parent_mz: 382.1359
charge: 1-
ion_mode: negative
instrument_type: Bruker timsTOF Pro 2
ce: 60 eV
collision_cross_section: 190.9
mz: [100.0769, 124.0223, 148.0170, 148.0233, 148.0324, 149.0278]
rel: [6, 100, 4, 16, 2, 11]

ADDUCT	[M+Cl]-
FORMULA	C18H25N3O2S
PRECURSOR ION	C18H25ClN3O2S-
FRAGMENTS	148.0233 C8H6NS-; 124.0223 C6H6NS-; 100.0769 C5H10NO-
GROUPS	amide; nitrile; thioether; benzene ring
SMILES	CC(C#N)CSc1ccccc1NC(=O)CCNC(=O)C(C)(C)C
